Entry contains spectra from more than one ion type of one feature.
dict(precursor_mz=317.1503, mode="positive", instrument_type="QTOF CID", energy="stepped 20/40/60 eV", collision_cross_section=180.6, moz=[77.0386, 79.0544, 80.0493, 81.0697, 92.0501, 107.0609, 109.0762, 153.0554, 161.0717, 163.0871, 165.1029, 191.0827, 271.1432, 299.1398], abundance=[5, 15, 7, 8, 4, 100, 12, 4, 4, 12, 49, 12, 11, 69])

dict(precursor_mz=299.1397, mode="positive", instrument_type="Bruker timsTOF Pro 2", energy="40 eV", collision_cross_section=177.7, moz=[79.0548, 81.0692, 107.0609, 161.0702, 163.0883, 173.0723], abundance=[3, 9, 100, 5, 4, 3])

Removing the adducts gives 316.1430 from 317.1503 as [M+H]+, 316.1430 from 299.1397 as [M+H-H2O]+.
So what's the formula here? C17H20N2O4. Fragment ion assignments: from the [M+H]+ precursor, 299.1398 C17H19N2O3+; 191.0827 C10H11N2O2+; 165.1029 C9H13N2O+; 107.0609 C6H7N2+; 79.0544 C6H7+. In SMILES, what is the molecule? CCC(=O)Nc1ccc(NC(=O)C2CC=CCC2C(=O)O)cc1.
